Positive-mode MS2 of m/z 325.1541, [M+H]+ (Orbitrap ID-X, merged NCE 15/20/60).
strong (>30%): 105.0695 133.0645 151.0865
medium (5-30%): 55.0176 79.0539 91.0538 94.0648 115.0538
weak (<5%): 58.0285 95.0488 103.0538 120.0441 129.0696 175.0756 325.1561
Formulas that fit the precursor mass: C11H24N4O5S (+0.3 ppm), C19H20N2O3 (-1.8 ppm), C11H22ClFN6O2 (-2.6 ppm), C12H25FN4OS2 (+4.4 ppm), C9H21ClF4N6 (+4.9 ppm); 22 CHNOPSFCl formulas within 5 ppm
Neutral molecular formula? C19H20N2O3
Major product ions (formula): 151.0865 C8H11N2O+; 133.0645 C9H9O+; 105.0695 C8H9+
What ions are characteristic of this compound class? 91.0538 = benzyl/tropylium
Canonical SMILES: O1CCc2ccccc2C1CC(=O)Nc1cccc(C(=O)NC)c1
